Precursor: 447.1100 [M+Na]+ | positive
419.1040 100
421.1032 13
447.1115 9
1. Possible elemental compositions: C21H20N4O4S (+0.6 ppm), C15H23Cl2F5N4 (-2.9 ppm), C14H25N4O7PS (+6.2 ppm), C17H26ClFN2O5S (-6.4 ppm), C16H23ClF6N2S (+7.8 ppm); 240 CHNOPSFCl formulas within 10 ppm
2. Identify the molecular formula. C21H20N4O4S
3. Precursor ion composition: C21H20N4NaO4S+
4. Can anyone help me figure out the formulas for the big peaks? 419.1040 C21H20N2NaO4S+
5. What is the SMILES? C#CCCC1(CCC(=O)Nc2cc3c(cc2NC(=O)c2cccs2)OCCO3)N=N1
6. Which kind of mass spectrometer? Bruker timsTOF Pro 2
7. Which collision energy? 20 eV
8. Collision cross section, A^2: 200.5
